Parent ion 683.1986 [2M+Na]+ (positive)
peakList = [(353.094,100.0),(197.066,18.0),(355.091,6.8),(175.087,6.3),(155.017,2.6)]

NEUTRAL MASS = 330.1038
FORMULA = C17H18N2O3S
SMILES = Cc1ccc(S(=O)(=O)CCCn2ccc(C)c(C#N)c2=O)cc1
NAME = 4-methyl-1-[3-(4-methylbenzenesulfonyl)propyl]-2-oxo-1,2-dihydropyridine-3-carbonitrile
INSTRUMENT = Bruker timsTOF Pro 2
COLLISION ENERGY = 60 eV
CCS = 256.9
